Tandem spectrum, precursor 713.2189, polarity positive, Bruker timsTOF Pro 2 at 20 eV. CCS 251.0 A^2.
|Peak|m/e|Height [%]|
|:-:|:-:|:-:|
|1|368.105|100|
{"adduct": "[2M+Na]+", "formula": "C17H19N3O3S"}
